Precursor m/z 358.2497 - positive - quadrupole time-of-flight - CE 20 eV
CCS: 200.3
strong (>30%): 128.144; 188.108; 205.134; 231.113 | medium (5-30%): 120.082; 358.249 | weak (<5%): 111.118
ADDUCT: [M+H]+
CANDIDATE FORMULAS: C14H31N9S (+0.3 ppm), C12H33FN7O2P (+1.9 ppm), C21H31N3O2 (+2.2 ppm), C16H31F4N3O (+5.9 ppm), C17H27N9 (+9.7 ppm); 22 CHNOPSFCl formulas within 10 ppm
FORMULA: C21H31N3O2
PRECURSOR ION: C21H32N3O2+
SMILES: N1(C(=O)CCCNC(=O)NC2CCC(C)C(C)C2)Cc2ccccc2C1
